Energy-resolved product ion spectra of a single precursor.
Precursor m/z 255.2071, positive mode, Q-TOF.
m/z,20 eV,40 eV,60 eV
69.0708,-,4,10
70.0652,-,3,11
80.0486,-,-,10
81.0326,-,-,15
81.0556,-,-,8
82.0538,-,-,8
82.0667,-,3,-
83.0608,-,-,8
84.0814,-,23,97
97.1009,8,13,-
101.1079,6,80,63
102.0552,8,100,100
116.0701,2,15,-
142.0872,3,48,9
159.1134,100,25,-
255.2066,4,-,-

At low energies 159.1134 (C7H15N2O2+) dominates the spectrum; 102.0552 (C4H8NO2+) does so at high energies.
Q: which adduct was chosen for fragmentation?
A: [M+H]+
Q: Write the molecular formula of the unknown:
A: C14H26N2O2
Q: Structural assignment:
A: CC1CCCC(OCC(=O)N2CCNCC2C)C1
